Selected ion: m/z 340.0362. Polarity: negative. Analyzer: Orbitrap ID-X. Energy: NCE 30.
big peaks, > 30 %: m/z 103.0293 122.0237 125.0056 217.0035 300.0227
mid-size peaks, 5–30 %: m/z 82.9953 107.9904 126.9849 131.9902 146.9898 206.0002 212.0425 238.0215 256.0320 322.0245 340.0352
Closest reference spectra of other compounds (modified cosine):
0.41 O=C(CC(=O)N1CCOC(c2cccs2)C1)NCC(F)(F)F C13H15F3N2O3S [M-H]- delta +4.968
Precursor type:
[M-H]-
Neutral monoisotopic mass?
341.0446
Neutral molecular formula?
C14H10F3N3O2S
Which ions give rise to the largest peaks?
322.0245 C14H7F3N3OS-, 300.0227 C14H7FN3O2S-, 217.0035 C8H4F3N2S-, 125.0056 C6H5OS-, 103.0293 C6H3N2-
Give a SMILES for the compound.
O=C(NN=C(CC(=O)c1cccs1)C(F)(F)F)c1cccnc1
